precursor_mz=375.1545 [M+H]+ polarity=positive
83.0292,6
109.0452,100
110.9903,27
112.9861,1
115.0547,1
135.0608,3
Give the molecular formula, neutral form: C20H23FN2O2S. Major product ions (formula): 110.9903 C5H3OS+; 109.0452 C7H6F+. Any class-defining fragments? 109.0452 = fluorobenzyl. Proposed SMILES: C(=O)(NCCC(=O)NC(c1ccc(F)cc1)C1CCCC1)c1cccs1. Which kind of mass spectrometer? Bruker timsTOF Pro 2. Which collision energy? 60 eV. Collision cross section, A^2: 196.4.
